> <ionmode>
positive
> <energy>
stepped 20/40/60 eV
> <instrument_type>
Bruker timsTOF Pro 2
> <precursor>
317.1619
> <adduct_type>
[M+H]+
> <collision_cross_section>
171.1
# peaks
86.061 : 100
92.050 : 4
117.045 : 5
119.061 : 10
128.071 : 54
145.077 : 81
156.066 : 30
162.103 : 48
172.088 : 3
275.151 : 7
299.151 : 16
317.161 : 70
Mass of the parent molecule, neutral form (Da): 316.1535. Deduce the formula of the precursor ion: C16H21N4O3+. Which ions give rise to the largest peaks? 162.103 C9H12N3+; 156.066 C7H10NO3+; 145.077 C9H9N2+; 128.071 C6H10NO2+; 86.061 C4H8NO+. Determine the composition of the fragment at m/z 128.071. C6H10NO2+. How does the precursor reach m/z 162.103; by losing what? C7H9NO3. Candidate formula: C16H20N4O3. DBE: 9. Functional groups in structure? amide, pyridine, morpholine, imidazole. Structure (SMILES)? CC(=O)N1CCOCC1C(=O)NCc1cn2c(C)cccc2n1. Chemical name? 4-acetyl-N-({5-methylimidazo[1,2-a]pyridin-2-yl}methyl)morpholine-3-carboxamide.
